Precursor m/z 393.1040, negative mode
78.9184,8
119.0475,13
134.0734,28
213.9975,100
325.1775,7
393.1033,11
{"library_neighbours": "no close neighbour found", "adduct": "[M-H]-", "formula": "C16H23BrN6O", "precursor_ion": "C16H22BrN6O-", "smiles": "CC(C)c1ncc(Br)c(NCC2CC(c3nncn3C)CC2O)n1", "instrument": "Bruker timsTOF Pro 2", "collision_energy": "40 eV", "ccs": "213.4"}
